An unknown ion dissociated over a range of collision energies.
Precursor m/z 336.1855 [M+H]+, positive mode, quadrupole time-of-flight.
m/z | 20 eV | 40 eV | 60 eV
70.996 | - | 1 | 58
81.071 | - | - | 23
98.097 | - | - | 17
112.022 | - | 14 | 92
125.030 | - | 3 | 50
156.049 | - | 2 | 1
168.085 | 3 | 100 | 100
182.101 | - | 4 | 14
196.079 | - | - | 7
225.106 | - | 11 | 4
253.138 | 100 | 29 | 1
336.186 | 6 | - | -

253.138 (C13H21N2OS+) is most intense at low collision energy but is overtaken by 168.085 (C9H14NS+) at high collision energy.
1. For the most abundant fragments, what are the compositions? 253.138 C13H21N2OS+, 225.106 C11H17N2OS+, 182.101 C10H16NS+, 168.085 C9H14NS+, 125.030 C6H7NS+, 112.022 C5H6NS+
2. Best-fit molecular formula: C16H25N5OS
3. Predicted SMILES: CC(C)CCc1nc(CN2CCOCC2c2ncnn2C)cs1
